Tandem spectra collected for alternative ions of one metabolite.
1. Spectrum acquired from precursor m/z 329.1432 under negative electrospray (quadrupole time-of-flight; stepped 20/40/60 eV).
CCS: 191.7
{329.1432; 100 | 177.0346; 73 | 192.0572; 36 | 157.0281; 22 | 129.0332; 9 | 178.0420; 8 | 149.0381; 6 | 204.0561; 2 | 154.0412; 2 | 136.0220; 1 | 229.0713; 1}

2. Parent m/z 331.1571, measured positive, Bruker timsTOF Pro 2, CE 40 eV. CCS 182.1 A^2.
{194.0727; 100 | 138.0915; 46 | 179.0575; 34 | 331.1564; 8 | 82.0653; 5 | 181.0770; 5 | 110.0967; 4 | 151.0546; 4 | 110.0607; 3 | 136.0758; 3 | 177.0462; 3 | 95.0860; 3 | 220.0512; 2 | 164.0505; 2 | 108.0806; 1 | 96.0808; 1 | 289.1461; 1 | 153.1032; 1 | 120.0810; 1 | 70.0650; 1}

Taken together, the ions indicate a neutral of 330.1505 from 329.1432 as [M-H]-, 330.1498 from 331.1571 as [M+H]+.
What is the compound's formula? C17H19FN4O2. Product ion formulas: from the [M+H]+ precursor, 194.0727 C9H9FN3O+; 138.0915 C8H12NO+; 136.0758 C8H10NO+; 110.0967 C7H12N+; 82.0653 C5H8N+. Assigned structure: C1CCN2C(=O)CC(Nc3ncnc4c(F)c(OC)ccc34)C2C1.
